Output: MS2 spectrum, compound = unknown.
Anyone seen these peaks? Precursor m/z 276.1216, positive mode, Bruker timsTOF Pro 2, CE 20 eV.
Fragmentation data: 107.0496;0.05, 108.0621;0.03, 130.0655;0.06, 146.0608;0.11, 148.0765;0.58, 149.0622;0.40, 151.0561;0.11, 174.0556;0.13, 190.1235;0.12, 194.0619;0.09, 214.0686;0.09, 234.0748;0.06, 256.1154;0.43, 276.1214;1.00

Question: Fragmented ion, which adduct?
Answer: [M+H]+
Question: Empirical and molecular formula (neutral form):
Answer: C13H16F3NO2
Question: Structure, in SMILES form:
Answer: CC(C)NC(=O)CCc1ccccc1OC(F)(F)F
